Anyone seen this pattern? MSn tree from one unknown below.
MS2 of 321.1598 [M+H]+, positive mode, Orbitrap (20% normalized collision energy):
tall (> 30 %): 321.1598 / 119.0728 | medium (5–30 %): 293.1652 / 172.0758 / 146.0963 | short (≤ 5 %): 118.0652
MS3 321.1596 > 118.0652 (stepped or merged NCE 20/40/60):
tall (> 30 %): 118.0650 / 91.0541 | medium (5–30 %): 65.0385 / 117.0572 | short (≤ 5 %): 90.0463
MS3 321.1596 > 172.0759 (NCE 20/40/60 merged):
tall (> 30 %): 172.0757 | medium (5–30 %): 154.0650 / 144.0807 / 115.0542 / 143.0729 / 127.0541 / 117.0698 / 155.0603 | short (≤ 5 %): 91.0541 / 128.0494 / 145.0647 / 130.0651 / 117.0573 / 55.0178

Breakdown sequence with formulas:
C20H21N2O2+ -(C12H13NO2)-> C8H8N+
C20H21N2O2+ -(C9H11NO)-> C11H10NO+
1. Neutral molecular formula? C20H20N2O2
2. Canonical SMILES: C1(=O)CC(N2CCc3ccccc32)C(=O)N1c1ccccc1CC
